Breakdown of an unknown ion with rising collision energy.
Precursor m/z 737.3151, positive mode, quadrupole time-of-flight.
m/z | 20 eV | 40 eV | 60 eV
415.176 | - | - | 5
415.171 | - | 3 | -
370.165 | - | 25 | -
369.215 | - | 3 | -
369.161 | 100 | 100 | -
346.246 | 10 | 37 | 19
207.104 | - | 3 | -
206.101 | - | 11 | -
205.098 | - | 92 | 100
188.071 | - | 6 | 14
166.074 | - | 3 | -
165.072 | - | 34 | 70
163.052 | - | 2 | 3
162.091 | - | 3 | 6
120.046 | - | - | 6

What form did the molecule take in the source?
[2M+H]+
Assign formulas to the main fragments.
369.161 C21H22FN2O3+, 188.071 C11H10NO2+
What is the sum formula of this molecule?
C21H21FN2O3
Structure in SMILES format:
C1COc2c(F)cccc2C(NC(=O)c2ccc(NC(=O)C3CC3)cc2)C1
